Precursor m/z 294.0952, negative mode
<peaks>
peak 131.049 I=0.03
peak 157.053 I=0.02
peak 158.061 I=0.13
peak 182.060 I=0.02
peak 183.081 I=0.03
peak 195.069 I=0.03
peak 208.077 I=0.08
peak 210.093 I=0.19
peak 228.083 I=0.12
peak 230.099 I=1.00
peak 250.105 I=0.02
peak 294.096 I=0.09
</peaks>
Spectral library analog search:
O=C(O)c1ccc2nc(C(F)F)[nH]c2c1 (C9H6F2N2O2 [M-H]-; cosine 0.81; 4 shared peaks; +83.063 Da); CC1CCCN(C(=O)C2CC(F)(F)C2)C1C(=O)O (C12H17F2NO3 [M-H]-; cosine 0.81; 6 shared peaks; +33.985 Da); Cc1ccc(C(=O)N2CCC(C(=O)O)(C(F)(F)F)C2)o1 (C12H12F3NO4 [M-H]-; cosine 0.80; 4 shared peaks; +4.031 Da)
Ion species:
[M-H]-
Formula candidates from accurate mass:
C15H15F2NO3 (+1.6 ppm), C18H17NOS (-2.1 ppm), C9H17N3O8 (+3.1 ppm), C11H22NO4PS (+6.0 ppm); 32 CHNOPSFCl formulas within 10 ppm
Best-fit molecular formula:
C15H15F2NO3
Calculate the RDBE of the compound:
8
Which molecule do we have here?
1-[(1-benzofuran-3-yl)methyl]-3,3-difluoropiperidine-4-carboxylic acid
Propose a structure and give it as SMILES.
O=C(O)C1CCN(Cc2coc3ccccc23)CC1(F)F
Instrument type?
Bruker timsTOF Pro 2
Collision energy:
20/40/60 eV combined
CCS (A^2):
169.9
